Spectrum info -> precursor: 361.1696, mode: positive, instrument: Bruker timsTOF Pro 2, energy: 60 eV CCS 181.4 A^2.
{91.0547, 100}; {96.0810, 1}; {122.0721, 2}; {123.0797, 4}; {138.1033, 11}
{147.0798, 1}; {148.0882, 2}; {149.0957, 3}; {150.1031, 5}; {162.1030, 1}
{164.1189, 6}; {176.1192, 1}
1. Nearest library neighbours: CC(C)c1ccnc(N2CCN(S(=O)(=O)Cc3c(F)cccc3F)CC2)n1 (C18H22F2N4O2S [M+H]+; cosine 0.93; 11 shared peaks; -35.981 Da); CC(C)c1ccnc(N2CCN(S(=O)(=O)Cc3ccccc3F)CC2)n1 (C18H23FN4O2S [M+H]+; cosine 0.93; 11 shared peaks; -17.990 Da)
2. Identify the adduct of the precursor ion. [M+H]+
3. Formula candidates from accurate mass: C18H24N4O2S (+0.9 ppm), C18H21FN4O3 (+7.1 ppm), C16H23F3N4S (+7.7 ppm), C14H25F4N2O2P (+9.3 ppm), C14H28Cl2F2N4 (-10.0 ppm); 74 CHNOPSFCl formulas within 10 ppm
4. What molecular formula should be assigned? C18H24N4O2S
5. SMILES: CC(C)c1ccnc(N2CCN(S(=O)(=O)Cc3ccccc3)CC2)n1
